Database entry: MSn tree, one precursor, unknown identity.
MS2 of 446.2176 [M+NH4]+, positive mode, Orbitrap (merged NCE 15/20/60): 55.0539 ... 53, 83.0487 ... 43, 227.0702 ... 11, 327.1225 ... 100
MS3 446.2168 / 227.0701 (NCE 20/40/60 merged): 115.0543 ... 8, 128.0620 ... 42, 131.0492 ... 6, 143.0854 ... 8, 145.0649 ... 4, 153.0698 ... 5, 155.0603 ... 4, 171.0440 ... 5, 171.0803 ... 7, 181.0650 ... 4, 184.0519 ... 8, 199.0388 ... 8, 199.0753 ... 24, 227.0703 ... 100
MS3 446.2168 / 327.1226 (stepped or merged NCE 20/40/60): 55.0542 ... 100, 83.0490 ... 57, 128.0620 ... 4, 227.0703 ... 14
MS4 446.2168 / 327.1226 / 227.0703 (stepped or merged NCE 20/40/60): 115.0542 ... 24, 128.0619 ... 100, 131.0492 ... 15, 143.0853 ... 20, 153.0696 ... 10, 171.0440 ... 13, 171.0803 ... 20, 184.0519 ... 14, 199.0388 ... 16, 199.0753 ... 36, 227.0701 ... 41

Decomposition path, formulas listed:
C24H32NO7+, minus C10H21NO4 gives C14H11O3+
C24H32NO7+, minus C5H13NO2 gives C19H19O5+, minus C5H8O2 gives C14H11O3+
{"formula": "C24H28O7", "class": "Coumarins and derivatives", "np_class": "Shikimates and Phenylpropanoids; Coumarins", "smiles": "CC=C(C)C(=O)OC1C(OC(=O)CC(C)C)c2c(ccc3ccc(=O)oc23)OC1(C)C", "name": "Praeruptorin E", "main_genus": "Rhinacanthus"}
